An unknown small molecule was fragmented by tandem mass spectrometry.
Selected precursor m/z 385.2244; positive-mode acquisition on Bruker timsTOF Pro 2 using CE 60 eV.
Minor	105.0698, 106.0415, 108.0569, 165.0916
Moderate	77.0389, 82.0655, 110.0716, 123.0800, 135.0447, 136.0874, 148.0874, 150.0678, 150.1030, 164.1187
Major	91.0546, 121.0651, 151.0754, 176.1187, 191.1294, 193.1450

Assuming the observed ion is [M+H]+, M is 385.2244 - 1.0073 = 384.2171 Da.
Accurate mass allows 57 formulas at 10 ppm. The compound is C21H28N4O3 (+2.6 ppm, 10 rings plus double bonds).
My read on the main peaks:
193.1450 C10H17N4+, loss of C11H12O3
191.1294 C10H15N4+, loss of C11H14O3
176.1187 C10H14N3+, loss of C11H15NO3
151.0754 C9H11O2+, loss of C12H18N4O
150.1030 C8H12N3+, loss of C13H17NO3
136.0874 C7H10N3+, loss of C14H19NO3
121.0651 C8H9O+, loss of C13H20N4O2
110.0716 C5H8N3+, loss of C16H21NO3
91.0546 C7H7+, loss of C14H22N4O3; benzyl/tropylium
Here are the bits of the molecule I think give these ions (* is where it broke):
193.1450 *N1CCC(c2n[nH]c(C3CC3)n2)CC1
191.1294 *N1CCC(c2n[nH]c(C3CC3)n2)CC1
176.1187 *CCC(CC*)c1n[nH]c(C2CC2)n1
151.0754 *Cc1cc(OC)ccc1OC
Confirmed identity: 1-[4-(5-cyclopropyl-1H-1,2,4-triazol-3-yl)piperidin-1-yl]-3-(2,5-dimethoxyphenyl)propan-1-one, C21H28N4O3, COc1ccc(OC)c(CCC(=O)N2CCC(c3n[nH]c(C4CC4)n3)CC2)c1
